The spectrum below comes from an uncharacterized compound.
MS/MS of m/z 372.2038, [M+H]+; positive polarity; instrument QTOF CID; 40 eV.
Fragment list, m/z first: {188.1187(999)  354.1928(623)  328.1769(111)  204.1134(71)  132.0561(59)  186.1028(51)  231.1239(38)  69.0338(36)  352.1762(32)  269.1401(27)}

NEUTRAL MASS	371.1957
FRAGMENTS	354.1928 C19H24N5O2+, 328.1769 C17H22N5O2+, 132.0561 C7H6N3+
FORMULA	C19H25N5O3
RDBE	10
GROUPS	amide; alcohol; aniline nitrogen; pyridine; piperidine
SMILES	CC(O)C(NC(=O)C1CC1)c1nc(-c2ccnc(N3CCCCC3)c2)no1
